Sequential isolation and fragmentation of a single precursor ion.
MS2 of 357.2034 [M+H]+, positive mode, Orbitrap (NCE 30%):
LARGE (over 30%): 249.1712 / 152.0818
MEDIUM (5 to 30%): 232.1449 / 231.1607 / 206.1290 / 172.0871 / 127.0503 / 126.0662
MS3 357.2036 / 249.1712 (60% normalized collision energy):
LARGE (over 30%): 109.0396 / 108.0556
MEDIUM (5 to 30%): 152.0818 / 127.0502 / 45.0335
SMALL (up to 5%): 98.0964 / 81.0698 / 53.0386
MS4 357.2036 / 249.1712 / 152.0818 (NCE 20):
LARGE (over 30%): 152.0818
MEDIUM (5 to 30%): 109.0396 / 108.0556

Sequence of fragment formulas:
C18H25N6O2+, minus C5H4N2O gives C13H21N4O+, minus C6H11N gives C7H10N3O+
{"formula": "C18H24N6O2", "smiles": "Cc1cn[nH]c1C(=O)N1CCN(C(=O)c2[nH]ncc2C)C2CCCCC21", "name": "(4aR,8aR)-1,4-bis(4-methyl-1H-pyrazole-3-carbonyl)-decahydroquinoxaline"}
